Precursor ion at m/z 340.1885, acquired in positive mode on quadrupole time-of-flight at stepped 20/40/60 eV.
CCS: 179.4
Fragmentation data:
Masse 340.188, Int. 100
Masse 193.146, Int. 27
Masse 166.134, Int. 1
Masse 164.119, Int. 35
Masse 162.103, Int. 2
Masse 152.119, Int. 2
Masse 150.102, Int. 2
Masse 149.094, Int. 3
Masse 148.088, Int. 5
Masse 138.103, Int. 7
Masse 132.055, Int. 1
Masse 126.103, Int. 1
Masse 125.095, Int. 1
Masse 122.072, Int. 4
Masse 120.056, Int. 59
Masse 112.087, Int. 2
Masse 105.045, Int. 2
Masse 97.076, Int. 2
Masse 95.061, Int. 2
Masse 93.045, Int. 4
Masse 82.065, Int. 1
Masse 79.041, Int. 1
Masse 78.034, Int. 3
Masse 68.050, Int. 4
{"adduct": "[M+H]+", "formula": "C17H21N7O", "smiles": "c1cncc(-c2noc(CNC3CCc4nc(C(C)C)nn4C3)n2)c1"}
